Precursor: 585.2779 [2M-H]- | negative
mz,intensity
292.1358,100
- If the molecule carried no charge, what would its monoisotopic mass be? 293.1427
- Predicted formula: C16H20FNO3
- Determine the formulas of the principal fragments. 292.1358 C16H19FNO3-
- Instrument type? Bruker timsTOF Pro 2
- Energy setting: 20 eV
- CCS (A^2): 236.6
